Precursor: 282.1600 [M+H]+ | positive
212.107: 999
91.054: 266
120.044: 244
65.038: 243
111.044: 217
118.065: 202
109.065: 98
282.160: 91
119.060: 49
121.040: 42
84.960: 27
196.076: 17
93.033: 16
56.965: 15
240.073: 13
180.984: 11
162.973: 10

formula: C17H19N3O
precursor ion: C17H20N3O+
fragments: 212.107 C14H14NO+, 120.044 C7H6NO+, 91.054 C7H7+
class: Organic nitrogen compounds > Organonitrogen compounds > Amines
smiles: Cc1ccc(N(CC2=NCCN2)c2cccc(O)c2)cc1
name: phentolamine
instrument: Orbitrap ID-X, MSn scans merged into one pseudo-MS2
collision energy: stepped or merged NCE 20/30/40/60
